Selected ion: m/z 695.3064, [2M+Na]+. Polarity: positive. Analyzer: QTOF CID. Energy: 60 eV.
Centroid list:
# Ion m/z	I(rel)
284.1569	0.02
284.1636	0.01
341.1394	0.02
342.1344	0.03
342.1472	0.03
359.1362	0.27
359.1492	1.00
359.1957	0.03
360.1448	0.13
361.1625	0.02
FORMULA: C19H20N4O2
